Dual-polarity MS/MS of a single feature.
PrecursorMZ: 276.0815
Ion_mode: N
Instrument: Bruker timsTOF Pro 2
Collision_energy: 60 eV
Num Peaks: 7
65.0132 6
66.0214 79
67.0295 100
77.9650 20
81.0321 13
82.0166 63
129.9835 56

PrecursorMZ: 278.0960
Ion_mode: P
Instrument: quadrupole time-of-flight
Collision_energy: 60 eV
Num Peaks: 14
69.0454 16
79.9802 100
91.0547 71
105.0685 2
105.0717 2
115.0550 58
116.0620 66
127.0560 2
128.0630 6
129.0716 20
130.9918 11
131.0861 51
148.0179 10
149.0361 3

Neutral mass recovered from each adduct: 277.0888 from 276.0815 as [M-H]-; 277.0887 from 278.0960 as [M+H]+.
Composition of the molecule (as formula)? C13H15N3O2S. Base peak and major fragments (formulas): from the [M-H]- precursor, 129.9835 C3H2N2O2S-; 77.9650 NO2S-; 67.0295 C3H3N2-; 66.0214 C3H2N2-; 65.0132 C3HN2-. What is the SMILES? Cc1ccc2c(c1)CCC2NS(=O)(=O)c1cn[nH]c1.
